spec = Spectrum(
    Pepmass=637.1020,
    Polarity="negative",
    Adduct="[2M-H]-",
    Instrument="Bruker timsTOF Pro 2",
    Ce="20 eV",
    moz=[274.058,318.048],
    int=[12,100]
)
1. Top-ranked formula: C12H17NO5S2
2. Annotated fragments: 274.058 C11H16NO3S2-
3. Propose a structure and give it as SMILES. O=S(=O)(c1sc(C)cc1C)N1CCOCC1CC(=O)O
